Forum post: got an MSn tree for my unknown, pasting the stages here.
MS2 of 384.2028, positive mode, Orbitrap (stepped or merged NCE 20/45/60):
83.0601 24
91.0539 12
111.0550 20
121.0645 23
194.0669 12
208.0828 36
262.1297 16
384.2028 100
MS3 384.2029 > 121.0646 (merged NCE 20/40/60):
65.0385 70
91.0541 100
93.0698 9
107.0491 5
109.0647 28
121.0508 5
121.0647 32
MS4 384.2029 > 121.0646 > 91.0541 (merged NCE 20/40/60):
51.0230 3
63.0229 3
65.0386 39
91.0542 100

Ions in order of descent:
C20H26N5O3+ -(C12H17N5O2)-> C8H9O+ -(CH2O)-> C7H7+
Question: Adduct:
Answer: [M+H]+
Question: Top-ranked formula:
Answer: C20H25N5O3
Question: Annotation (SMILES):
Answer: COc1ccccc1CC1CCN(c2nc3c(c(=O)[nH]c(=O)n3C)n2C)CC1
